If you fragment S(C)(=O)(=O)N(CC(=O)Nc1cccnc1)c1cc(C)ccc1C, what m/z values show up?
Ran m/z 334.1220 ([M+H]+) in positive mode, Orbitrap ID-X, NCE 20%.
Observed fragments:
peak_mz	Relative intensity (%)
334.1215	100
255.1364	31
135.1038	93
121.0393	13
